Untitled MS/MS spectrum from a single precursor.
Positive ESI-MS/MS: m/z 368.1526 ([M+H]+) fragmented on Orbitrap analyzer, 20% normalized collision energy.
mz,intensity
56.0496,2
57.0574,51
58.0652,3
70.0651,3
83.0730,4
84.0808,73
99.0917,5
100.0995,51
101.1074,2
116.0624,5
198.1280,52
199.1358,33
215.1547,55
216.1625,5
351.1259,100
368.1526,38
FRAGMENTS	351.1259 C21H20ClN2O+; 215.1547 C14H19N2+; 198.1280 C14H16N+; 100.0995 C5H12N2+; 84.0808 C5H10N+
FORMULA	C21H22ClN3O
SMILES	c1cc(OC2c3ccccc3CC2N2CCCC(N)C2)c(Cl)cc1C#N
